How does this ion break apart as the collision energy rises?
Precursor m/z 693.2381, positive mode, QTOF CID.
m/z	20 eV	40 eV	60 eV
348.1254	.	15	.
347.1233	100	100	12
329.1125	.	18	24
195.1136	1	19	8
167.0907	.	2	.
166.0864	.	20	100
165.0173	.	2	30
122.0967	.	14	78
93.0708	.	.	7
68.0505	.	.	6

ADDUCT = [2M+H]+
FRAGMENTS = 166.0864 C9H12NO2+; 165.0173 C9H6FS+; 122.0967 C8H12N+
FORMULA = C18H19FN2O2S
SMILES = C12CC3CC1CN(C(=O)NCc1cc4cc(F)ccc4s1)C2C3O
